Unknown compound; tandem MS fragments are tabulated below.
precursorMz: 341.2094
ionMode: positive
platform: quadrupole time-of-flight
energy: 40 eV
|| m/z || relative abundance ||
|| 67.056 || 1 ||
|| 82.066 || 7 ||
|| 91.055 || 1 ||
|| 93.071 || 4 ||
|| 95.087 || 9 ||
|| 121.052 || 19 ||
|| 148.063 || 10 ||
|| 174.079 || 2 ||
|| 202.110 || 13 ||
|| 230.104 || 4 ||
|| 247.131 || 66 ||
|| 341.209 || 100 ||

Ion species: [M+H]+
Anyone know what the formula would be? C18H24N6O
Which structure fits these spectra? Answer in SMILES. O=C(NC(C1CC1)C1CC1)C1CCN(c2ccc3nncn3n2)CC1
What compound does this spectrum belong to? N-(dicyclopropylmethyl)-1-{[1,2,4]triazolo[4,3-b]pyridazin-6-yl}piperidine-4-carboxamide
